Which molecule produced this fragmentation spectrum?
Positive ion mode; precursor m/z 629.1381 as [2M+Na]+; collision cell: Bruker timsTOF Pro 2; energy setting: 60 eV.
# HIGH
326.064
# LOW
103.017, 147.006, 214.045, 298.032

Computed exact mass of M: 303.0743
Which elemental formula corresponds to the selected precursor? C30H26N2NaO12+
Top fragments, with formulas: 326.064 C15H13NNaO6+
What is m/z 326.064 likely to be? C15H13NNaO6+
Q: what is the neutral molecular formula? C15H13NO6
In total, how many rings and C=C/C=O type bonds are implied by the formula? 10
Functional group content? carboxylic acid, amide, benzene ring, furan
Candidate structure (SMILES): c12c(cccc1C(=O)NCc1ccc(C(=O)O)o1)OCCO2
